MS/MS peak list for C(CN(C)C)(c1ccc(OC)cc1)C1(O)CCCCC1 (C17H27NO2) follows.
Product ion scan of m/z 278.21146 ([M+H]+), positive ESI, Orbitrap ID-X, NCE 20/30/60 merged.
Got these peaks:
abundant (> 30 %)	58.06511
less abundant (5–30 %)	278.21201, 260.20141, 215.14363, 121.06490
low abundance (≤ 5 %)	147.08069, 91.05420
